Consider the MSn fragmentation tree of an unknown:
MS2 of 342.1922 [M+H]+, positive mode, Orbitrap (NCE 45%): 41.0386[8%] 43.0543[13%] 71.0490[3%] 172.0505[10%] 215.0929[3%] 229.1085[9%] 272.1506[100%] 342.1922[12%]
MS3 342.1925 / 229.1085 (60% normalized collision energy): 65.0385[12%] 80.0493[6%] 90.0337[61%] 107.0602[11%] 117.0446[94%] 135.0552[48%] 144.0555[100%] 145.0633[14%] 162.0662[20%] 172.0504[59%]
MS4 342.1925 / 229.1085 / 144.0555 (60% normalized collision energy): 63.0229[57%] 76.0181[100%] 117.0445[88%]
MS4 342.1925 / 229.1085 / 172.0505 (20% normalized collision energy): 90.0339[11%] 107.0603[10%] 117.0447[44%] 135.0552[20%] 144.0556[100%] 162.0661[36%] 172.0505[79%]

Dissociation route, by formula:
C18H24N5O2+, minus C6H11NO gives C12H13N4O+, minus C4H7NO gives C8H6N3+
C18H24N5O2+, minus C6H11NO gives C12H13N4O+, minus C3H7N gives C9H6N3O+
formula: C18H23N5O2
smiles: c1cnc(-n2ccnc2)cc1C(=O)N1CCCN(C(=O)C(C)C)CC1
